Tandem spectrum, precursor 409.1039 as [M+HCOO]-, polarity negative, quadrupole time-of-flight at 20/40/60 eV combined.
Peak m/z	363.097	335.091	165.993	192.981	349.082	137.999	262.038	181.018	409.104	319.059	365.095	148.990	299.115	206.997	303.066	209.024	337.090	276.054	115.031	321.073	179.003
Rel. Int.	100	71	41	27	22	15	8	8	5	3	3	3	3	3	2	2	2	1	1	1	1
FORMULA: C15H17ClN6O3
GROUPS: amide; methoxy; benzene ring; pyrrolidine; aryl chloride
SMILES: COc1cc(-n2cnnn2)c(Cl)cc1C(=O)N1CCC(NC(C)=O)C1
